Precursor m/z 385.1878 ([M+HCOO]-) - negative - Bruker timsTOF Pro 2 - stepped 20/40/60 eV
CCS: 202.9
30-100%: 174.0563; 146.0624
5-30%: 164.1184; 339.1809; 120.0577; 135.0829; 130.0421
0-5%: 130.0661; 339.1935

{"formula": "C19H24N4O2", "smiles": "CCN(CC)c1ccc(NC(=O)NC2c3ccccc3CC2O)cn1"}
